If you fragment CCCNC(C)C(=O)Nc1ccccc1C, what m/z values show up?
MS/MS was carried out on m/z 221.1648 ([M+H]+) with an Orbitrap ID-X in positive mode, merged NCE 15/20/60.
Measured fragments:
       mz   rel_int       ion
-----------------------------
  221.165        10 C13H21N2O+
   86.096       100   C5H12N+
   44.049        26    C2H6N+
   43.054         3     C3H7+
   41.039         3     C3H5+
